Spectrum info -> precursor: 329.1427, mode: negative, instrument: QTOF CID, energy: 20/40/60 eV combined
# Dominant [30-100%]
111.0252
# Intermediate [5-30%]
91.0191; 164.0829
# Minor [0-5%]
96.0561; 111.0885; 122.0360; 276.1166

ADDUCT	[M-H]-
FORMULA	C17H19FN4O2
GROUPS	amide; nitrile; benzene ring; pyrazole; aryl fluoride
NAME	N-[1-(2-cyanoethyl)-3-methyl-1H-pyrazol-5-yl]-4-(2-fluorophenoxy)butanamide
SMILES	Cc1cc(NC(=O)CCCOc2ccccc2F)n(CCC#N)n1
